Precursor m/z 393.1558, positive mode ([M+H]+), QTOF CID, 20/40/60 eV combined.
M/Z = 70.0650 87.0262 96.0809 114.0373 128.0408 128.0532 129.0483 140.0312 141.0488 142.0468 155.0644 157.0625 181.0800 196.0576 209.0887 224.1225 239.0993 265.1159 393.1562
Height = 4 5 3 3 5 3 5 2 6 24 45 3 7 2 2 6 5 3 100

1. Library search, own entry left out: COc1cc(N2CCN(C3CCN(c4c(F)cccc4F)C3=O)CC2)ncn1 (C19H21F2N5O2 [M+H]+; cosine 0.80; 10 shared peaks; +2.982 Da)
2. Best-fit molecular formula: C19H22F2N4OS
3. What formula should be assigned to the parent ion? C19H23F2N4OS+
4. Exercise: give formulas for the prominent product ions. 239.0993 C12H13F2N2O+; 142.0468 C7H6F2N+; 129.0483 C5H9N2S+; 128.0408 C5H8N2S+; 114.0373 C5H8NS+; 70.0650 C4H8N+
5. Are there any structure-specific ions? 70.0650 = pyrrolinium (proline/pyrrolidine immonium)
6. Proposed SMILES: Cc1nc(N2CCN(C3CCN(c4c(F)cccc4F)C3=O)CC2)sc1C
